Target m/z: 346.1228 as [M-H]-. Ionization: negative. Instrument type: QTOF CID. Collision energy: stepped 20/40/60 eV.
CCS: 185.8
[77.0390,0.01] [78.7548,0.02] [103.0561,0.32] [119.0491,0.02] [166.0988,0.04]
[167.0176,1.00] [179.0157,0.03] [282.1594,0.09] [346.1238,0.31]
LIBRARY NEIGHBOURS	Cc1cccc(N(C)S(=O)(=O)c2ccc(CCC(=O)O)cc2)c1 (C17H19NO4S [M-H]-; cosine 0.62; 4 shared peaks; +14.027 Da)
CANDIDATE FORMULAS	C17H21N3O3S (-0.8 ppm), C9H23ClFN7O2S (-1.7 ppm), C11H27Cl2N5OS (-3.6 ppm); 72 CHNOPSFCl formulas within 10 ppm
FORMULA	C17H21N3O3S
FRAGMENTS	282.1594 C17H20N3O-, 179.0157 C9H7O2S-, 167.0176 C8H7O2S-, 166.0988 C8H12N3O-, 103.0561 C8H7-
RDBE	9
SMILES	CC(C)c1nn(C)cc1C(=O)NCC1CS(=O)(=O)c2ccccc21
